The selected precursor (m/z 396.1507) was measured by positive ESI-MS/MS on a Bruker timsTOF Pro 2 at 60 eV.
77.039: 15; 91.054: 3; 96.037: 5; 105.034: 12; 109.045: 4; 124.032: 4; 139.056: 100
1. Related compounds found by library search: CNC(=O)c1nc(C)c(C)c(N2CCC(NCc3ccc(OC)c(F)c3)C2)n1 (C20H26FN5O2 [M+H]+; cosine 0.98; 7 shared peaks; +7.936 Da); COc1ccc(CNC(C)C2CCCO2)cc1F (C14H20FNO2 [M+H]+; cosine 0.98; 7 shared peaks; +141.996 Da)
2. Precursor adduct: [M+H]+
3. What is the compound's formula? C17H22FN5O3S
4. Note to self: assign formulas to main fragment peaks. 139.056 C8H8FO+, 105.034 C7H5O+, 77.039 C6H5+
5. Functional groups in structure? amide; methoxy; thioether; benzene ring; aryl fluoride
6. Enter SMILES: COc1ccc(CN(C)C(=O)CSc2nnnn2CC2CCCO2)cc1F
